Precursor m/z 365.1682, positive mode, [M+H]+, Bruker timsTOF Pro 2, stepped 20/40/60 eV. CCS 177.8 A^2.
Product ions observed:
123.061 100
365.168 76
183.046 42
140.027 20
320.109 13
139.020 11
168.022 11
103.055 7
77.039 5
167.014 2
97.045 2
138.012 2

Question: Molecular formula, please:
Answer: C19H22F2N2O3
Question: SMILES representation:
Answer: COc1ccc(F)c(C(=O)NCc2ccc(F)c(CN(C)C)c2)c1OC
Question: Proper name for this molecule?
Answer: N-({3-[(dimethylamino)methyl]-4-fluorophenyl}methyl)-6-fluoro-2,3-dimethoxybenzamide
